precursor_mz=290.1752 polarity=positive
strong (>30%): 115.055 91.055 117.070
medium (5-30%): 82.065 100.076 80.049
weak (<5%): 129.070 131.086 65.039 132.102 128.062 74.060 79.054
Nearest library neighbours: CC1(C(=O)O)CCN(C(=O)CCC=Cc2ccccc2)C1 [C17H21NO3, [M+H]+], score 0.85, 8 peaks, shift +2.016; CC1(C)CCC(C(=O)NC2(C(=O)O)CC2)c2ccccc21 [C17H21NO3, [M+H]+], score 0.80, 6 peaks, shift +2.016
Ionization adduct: [M+H]+
Monoisotopic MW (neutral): 289.1678
Which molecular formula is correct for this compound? C17H23NO3
Any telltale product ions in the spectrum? 91.055 = benzyl/tropylium
List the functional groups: amide; alcohol; methoxy; benzene ring; pyrrolidine
Connectivity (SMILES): COC1CC(CO)N(C(=O)CCC=Cc2ccccc2)C1
Which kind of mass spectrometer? Bruker timsTOF Pro 2
Energy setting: 60 eV
Collision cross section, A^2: 244.4
